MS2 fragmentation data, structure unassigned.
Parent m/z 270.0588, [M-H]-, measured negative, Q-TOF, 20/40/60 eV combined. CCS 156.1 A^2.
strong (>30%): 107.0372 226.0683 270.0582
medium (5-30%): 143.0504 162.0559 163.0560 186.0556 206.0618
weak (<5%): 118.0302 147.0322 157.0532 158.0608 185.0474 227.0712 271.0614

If [M-H]- is correct, the neutral compound is 270.0588 + 1.0073 = 271.0661 Da.
Taking C12H11F2NO4 from the 29 candidates at 10 ppm (+1.7 ppm error, RDBE 7).
The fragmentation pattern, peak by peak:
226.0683 C11H10F2NO2-, loss of carbon dioxide (CO2)
206.0618 C11H9FNO2-, loss of CHFO2
186.0556 C11H8NO2-, loss of CH2F2O2
162.0559 C9H8NO2-, loss of C3H2F2O2
158.0608 C10H8NO-, loss of C2H2F2O3
157.0532 C10H7NO-, loss of C2H3F2O3
107.0372 C6H5NO-, loss of C6H5F2O3
Fragment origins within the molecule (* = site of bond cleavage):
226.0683 *c1cc(NC(=O)C2CC(F)(F)C2)ccc1O
107.0372 *Nc1ccc(O)c(*)c1
Compound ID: 5-(3,3-difluorocyclobutaneamido)-2-hydroxybenzoic acid; molecular formula C12H11F2NO4; SMILES O=C(O)c1cc(NC(=O)C2CC(F)(F)C2)ccc1O
